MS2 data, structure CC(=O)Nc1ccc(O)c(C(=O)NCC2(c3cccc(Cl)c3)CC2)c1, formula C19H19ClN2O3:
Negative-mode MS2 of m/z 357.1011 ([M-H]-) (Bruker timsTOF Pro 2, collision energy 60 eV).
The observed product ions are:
**small peaks** 118.028 [C7H4NO-] / 120.045 [C7H6NO-] / 149.048
**mid-size peaks** 132.032 [C7H4N2O-] / 132.045 [C8H6NO-] / 133.040 [C7H5N2O-] / 134.024 [C7H4NO2-] / 150.056 [C8H8NO2-] / 175.052 [C9H7N2O2-]
**big peaks** 107.038
CCS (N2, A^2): 192.0
